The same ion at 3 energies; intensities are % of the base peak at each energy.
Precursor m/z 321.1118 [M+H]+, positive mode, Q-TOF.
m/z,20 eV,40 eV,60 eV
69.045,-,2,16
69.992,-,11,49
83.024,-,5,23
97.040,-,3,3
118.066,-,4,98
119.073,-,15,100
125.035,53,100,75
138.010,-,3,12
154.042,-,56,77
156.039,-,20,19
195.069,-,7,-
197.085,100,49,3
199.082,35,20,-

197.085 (C10H14ClN2+) rules the low-energy spectrum, and 119.073 (C8H9N+) rules the high-energy one.
1. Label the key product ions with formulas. 197.085 C10H14ClN2+, 154.042 C8H9ClN+, 138.010 C7H5ClN+, 125.035 C5H5N2O2+, 119.073 C8H9N+, 118.066 C8H8N+, 83.024 C3H3N2O+, 69.045 C3H5N2+
2. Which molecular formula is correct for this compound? C15H17ClN4O2
3. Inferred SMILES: Cc1cc(NC(=O)N2CCN(c3cccc(Cl)c3)CC2)no1
